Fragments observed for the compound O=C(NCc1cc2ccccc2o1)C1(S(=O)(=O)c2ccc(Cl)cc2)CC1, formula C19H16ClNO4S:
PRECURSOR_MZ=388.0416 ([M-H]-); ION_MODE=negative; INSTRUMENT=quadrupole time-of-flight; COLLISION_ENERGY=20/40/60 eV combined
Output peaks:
x=324.0806 I=100
x=171.0816 I=54
x=194.0383 I=53
x=117.0343 I=32 id=C8H5O-
x=156.0585 I=18
x=256.0543 I=18
x=126.0110 I=11
x=174.9621 I=5 id=C6H4ClO2S-
x=218.0379 I=4
x=169.0651 I=4
x=197.0604 I=3 id=C13H9O2-
x=111.0006 I=3 id=C6H4Cl-
x=255.0458 I=2
